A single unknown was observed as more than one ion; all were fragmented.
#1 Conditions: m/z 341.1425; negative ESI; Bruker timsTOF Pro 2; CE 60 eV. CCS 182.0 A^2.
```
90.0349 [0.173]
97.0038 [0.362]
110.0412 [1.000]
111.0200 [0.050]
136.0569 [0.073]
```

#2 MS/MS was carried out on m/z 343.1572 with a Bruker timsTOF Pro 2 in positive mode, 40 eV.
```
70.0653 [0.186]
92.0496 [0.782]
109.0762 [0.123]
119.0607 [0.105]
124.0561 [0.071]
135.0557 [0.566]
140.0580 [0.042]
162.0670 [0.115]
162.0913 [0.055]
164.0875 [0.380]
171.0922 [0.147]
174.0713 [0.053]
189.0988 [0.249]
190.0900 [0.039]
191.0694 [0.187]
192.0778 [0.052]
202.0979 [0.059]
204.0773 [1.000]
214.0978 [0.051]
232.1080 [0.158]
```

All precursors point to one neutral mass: 342.1498 from 341.1425 as [M-H]-; 342.1499 from 343.1572 as [M+H]+.
So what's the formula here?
C18H19FN4O2
Determine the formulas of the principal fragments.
from the [M+H]+ precursor, 204.0773 C10H10N3O2+; 191.0694 C9H9N3O2+; 164.0875 C10H11FN+; 135.0557 C7H7N2O+; 92.0496 C6H6N+
What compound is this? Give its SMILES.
O=C(NCc1ccccn1)NC1CCCN(c2cccc(F)c2)C1=O
Compound:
3-[1-(3-fluorophenyl)-2-oxopiperidin-3-yl]-1-[(pyridin-2-yl)methyl]urea
